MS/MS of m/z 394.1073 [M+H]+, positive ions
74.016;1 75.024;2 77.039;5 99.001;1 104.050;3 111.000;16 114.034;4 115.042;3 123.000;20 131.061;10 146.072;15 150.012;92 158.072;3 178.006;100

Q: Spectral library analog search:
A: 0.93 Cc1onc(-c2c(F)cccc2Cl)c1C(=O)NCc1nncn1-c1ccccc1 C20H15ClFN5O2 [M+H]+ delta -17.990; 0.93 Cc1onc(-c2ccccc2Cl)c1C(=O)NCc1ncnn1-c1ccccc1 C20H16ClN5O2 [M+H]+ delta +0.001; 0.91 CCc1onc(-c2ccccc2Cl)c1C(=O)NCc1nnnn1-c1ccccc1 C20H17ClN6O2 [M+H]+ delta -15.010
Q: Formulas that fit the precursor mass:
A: C17H16F5NO4 (+0.2 ppm), C20H16ClN5O2 (+2.0 ppm), C14H23ClF3NO4S (+3.0 ppm), C20H15F4NO3 (+3.1 ppm), C11H20N7O5PS (+4.1 ppm); 151 CHNOPSFCl formulas within 10 ppm
Q: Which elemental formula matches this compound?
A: C20H16ClN5O2
Q: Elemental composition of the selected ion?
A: C20H17ClN5O2+
Q: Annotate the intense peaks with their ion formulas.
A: 178.006 C9H5ClNO+, 150.012 C8H5ClN+, 111.000 C6H4Cl+, 77.039 C6H5+
Q: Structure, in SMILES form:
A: Cc1onc(-c2ccccc2Cl)c1C(=O)NCc1nncn1-c1ccccc1
Q: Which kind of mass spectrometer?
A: Bruker timsTOF Pro 2
Q: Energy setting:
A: 60 eV
Q: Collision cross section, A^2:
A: 187.1
